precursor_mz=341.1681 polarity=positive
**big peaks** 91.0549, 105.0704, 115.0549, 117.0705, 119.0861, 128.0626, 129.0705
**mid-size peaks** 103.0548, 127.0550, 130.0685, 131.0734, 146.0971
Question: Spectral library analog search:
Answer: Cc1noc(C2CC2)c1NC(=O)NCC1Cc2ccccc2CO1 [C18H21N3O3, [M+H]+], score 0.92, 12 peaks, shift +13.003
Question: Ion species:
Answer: [M+H]+
Question: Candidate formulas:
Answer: C17H22F2N2O3 (+2.9 ppm), C17H25FN2O2S (-3.7 ppm), C12H23ClF2N6O (+5.4 ppm); 45 CHNOPSFCl formulas within 10 ppm
Question: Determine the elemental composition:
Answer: C17H22F2N2O3
Question: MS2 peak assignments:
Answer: 128.0626 C10H8+; 117.0705 C6H10FO+; 115.0549 C6H8FO+; 105.0704 C8H9+; 91.0549 C4H8FO+
Question: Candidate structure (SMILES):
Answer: O=C(NCC1Cc2ccccc2CO1)NC1CCC(OC(F)F)C1
Question: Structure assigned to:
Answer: 3-[3-(difluoromethoxy)cyclopentyl]-1-{[(3S)-3,4-dihydro-1H-2-benzopyran-3-yl]methyl}urea
Question: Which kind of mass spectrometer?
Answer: Bruker timsTOF Pro 2
Question: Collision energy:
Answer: 60 eV
